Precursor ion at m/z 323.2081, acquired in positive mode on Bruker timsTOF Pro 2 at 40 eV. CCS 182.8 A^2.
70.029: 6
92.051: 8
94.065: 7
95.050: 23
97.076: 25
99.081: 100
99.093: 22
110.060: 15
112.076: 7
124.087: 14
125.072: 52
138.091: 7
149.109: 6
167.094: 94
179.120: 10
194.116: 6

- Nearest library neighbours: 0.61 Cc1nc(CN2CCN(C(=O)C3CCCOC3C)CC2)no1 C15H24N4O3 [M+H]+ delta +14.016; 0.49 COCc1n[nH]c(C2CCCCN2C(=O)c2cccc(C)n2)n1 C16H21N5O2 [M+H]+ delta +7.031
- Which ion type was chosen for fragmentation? [M+H]+
- MONOISOTOPIC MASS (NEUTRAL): 322.2005
- Which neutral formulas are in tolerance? C16H26N4O3 (+1.0 ppm), C9H26N10OS (-1.1 ppm), C16H34O2S2 (+2.5 ppm), C13H30N4O3S (-9.4 ppm); 18 CHNOPSFCl formulas within 10 ppm
- Candidate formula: C16H26N4O3
- Major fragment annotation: 167.094 C7H11N4O+; 125.072 C6H9N2O+; 124.087 C6H10N3+; 110.060 C6H8NO+; 99.093 C5H11N2+; 99.081 C6H11O+; 97.076 C5H9N2+; 95.050 C6H7O+
- Total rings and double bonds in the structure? 6
- Which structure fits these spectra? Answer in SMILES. C(C)c1nc(CN2CCN(C(=O)C(C)(OC)C3CC3)CC2)no1
- Putative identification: 2-cyclopropyl-1-{4-[(5-ethyl-1,2,4-oxadiazol-3-yl)methyl]piperazin-1-yl}-2-methoxypropan-1-one
